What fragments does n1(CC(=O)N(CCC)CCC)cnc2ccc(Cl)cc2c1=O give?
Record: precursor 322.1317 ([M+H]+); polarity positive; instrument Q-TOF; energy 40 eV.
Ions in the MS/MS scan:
86.097, 4
100.113, 100
114.129, 9
163.007, 7
165.023, 5
166.007, 9
193.017, 11
CCS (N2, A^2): 179.1
